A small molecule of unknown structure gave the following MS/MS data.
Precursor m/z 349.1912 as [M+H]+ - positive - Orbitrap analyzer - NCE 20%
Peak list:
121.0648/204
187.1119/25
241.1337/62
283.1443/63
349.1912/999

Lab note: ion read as [M+H]+, so M = 349.1912 - 1.0073 = 348.1839 Da.
Filtering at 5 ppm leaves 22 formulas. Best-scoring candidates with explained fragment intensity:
C13H26FN6O2P +0.1 ppm, 93%
C14H26ClFN6O -0.4 ppm, 93%
C22H24N2O2 +0.4 ppm, 100%
C12H22F2N8O2 +1.6 ppm, 100%
C12H25FN8OS -4.8 ppm, 100%
Rather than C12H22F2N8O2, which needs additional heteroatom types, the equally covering C22H24N2O2 is selected (+0.4 ppm, RDBE 12).
Fragment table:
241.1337 C15H17N2O+, loss of C7H8O
121.0648 C8H9O+, loss of C14H16N2O
Fragment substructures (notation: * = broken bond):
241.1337 *CN1C(=O)C2CCCC2=Nc2cc(C)c(C)cc21
121.0648 *Cc1cccc(OC)c1
Annotation: COc1cccc(CN2C(=O)C3CCCC3=Nc3cc(C)c(C)cc32)c1, C22H24N2O2
The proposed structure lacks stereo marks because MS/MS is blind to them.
